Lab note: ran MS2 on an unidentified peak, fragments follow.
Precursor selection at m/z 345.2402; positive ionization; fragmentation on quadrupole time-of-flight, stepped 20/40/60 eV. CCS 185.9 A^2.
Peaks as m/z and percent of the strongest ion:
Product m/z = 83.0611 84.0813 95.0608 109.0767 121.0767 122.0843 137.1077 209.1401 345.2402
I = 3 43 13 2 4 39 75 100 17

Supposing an [M+H]+ ion, M works out to 345.2402 - 1.0073 = 344.2329 Da.
Accurate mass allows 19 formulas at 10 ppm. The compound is C18H28N6O (+1.3 ppm, 8 rings plus double bonds).
Explained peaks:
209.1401 C10H17N4O+, loss of C8H12N2
137.1077 C8H13N2+, loss of C10H16N4O
122.0843 C7H10N2+, loss of C11H19N4O
121.0767 C7H9N2+, loss of C11H20N4O
95.0608 C5H7N2+, loss of C13H22N4O
84.0813 C5H10N+, loss of C13H19N5O; tetrahydropyridinium (piperidine type)
83.0611 C4H7N2+, loss of C14H22N4O
Parts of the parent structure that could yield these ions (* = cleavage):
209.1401 *N1CCCC(n2ccc(C(=O)NC)n2)C1
137.1077 *Cc1c[nH]nc1C(C)(C)C
122.0843 *c1c[nH]nc1C(C)(C)C
121.0767 *c1c[nH]nc1C(C)(C)C
Answer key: 1-{1-[(3-tert-butyl-1H-pyrazol-4-yl)methyl]piperidin-3-yl}-N-methyl-1H-pyrazole-3-carboxamide (C18H28N6O); SMILES C1CCC(n2ccc(C(=O)NC)n2)CN1Cc1c[nH]nc1C(C)(C)C
